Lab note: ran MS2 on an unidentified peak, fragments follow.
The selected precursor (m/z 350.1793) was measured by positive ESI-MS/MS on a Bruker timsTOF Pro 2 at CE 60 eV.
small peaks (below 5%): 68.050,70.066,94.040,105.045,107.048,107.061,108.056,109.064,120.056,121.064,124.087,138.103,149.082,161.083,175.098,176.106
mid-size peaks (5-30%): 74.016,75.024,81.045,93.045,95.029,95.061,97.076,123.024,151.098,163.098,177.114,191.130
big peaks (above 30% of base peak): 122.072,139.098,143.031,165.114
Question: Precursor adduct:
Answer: [M+H]+
Question: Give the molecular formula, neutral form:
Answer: C17H21F2N5O
Question: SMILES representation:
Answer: CN(C)c1nccc(N2CCN(Cc3cc(F)c(O)c(F)c3)CC2)n1
